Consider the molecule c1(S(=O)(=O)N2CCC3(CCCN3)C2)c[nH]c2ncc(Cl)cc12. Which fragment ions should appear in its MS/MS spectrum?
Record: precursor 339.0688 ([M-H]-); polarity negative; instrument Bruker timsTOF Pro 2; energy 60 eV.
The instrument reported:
114.021; 0.07 C7H2N2- / 115.029; 0.03 C7H3N2- /
148.991; 0.05 C7H2ClN2- / 149.999; 1.00 C7H3ClN2- /
165.994; 0.11
Collision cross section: 170.8
